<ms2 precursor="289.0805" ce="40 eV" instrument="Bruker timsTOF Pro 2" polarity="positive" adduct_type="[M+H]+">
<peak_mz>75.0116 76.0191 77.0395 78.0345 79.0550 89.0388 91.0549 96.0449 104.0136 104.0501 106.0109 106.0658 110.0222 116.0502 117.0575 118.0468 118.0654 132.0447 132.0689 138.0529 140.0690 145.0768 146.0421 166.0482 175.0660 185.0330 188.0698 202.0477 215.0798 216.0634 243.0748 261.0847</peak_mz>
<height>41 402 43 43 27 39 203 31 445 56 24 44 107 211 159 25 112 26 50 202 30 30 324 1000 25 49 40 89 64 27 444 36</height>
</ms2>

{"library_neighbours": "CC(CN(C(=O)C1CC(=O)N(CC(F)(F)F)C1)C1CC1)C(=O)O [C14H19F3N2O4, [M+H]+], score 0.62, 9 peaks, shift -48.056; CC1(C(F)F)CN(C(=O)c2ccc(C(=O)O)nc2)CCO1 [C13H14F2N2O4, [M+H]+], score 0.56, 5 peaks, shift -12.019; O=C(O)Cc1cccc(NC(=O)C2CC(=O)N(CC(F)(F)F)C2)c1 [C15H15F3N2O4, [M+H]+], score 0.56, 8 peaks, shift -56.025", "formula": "C12H11F3N2O3", "precursor_ion": "C12H12F3N2O3+", "fragments": "243.0748 C11H10F3N2O+, 166.0482 C6H7F3NO+, 138.0529 C5H7F3N+, 110.0222 C3H3F3N+, 104.0136 C6H2NO+", "smiles": "C=CCN(CC(F)(F)F)C(=O)c1ccnc(C(=O)O)c1"}
